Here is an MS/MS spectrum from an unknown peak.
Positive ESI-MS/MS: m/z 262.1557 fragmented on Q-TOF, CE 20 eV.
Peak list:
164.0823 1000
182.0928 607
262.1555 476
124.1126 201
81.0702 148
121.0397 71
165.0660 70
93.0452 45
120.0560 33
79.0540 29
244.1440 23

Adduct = [M+H]+
Formula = C14H19N3O2
Smiles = Cc1cnc(C(=O)N2CCOC3(CCCC3)C2)cn1
Name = 9-(5-methylpyrazine-2-carbonyl)-6-oxa-9-azaspiro[4.5]decane
